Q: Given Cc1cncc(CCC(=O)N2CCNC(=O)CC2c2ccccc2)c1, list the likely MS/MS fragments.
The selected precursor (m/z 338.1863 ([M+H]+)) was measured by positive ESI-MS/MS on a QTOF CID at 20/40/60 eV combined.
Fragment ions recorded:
77.0386 (9, C6H5+), 86.0600 (4, C4H8NO+), 103.0545 (35, C8H7+), 106.0655 (10, C7H8N+), 120.0813 (25, C8H10N+), 131.0497 (43, C9H7O+), 148.0763 (37, C9H10NO+), 174.0921 (4, C11H12NO+), 191.1185 (13, C11H15N2O+), 208.1450 (13, C11H18N3O+), 234.1242 (10, C12H16N3O2+), 338.1870 (100, C20H24N3O2+)
Ion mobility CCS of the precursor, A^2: 178.3
